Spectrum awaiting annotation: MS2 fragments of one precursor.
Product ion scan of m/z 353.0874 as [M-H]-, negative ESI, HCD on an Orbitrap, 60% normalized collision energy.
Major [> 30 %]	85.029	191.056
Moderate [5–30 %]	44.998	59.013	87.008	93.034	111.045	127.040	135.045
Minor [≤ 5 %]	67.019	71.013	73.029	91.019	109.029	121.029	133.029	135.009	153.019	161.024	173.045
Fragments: 191.056 C7H11O6-; 135.045 C8H7O2-; 127.040 C6H7O3-; 93.034 C6H5O-; 87.008 C3H3O3-; 85.029 C4H5O2-; 59.013 C2H3O2-; 44.998 CHO2-
Diagnostic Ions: 191.056 = quinate; 59.013 = acetate or sugar cross-ring ion
Formula: C16H18O9
Rdbe: 8
Np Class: Shikimates and Phenylpropanoids / Phenylpropanoids (C6-C3) / Cinnamic acids and derivatives
Groups: carboxylic acid, ester, phenol, alcohol, benzene ring
Smiles: O=C(C=Cc1ccc(O)c(O)c1)OC1(C(=O)O)CC(O)C(O)C(O)C1
Name: 1-Caffeoylquinic acid
